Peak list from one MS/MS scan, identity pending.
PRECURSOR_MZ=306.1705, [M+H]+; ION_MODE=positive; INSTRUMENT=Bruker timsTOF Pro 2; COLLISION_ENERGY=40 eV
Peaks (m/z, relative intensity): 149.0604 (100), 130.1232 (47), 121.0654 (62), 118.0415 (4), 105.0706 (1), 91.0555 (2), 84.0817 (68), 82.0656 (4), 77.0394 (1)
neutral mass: 305.1627
precursor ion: C17H24NO4+
fragments: 149.0604 C9H9O2+, 121.0654 C8H9O+, 84.0817 C5H10N+
diagnostic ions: 91.0555 = benzyl/tropylium
formula: C17H23NO4
rdbe: 7
groups: ester, amide, methoxy, benzene ring, pyrrolidine
smiles: O(C)C(=O)c1ccc(CC(=O)N2CCC(COCC)C2)cc1
name: methyl 4-{2-[3-(ethoxymethyl)pyrrolidin-1-yl]-2-oxoethyl}benzoate
